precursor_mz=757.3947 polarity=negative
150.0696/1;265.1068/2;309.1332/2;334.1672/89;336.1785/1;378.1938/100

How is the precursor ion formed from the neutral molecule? [2M-H]-
What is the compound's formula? C21H25N5O2
In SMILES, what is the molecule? CC1Cc2c(C(=O)N3CCN(Cc4ccc(C#N)cc4)CC3)n[nH]c2C(C)O1
Which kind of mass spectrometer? Bruker timsTOF Pro 2
Which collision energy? 60 eV
Collision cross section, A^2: 285.4
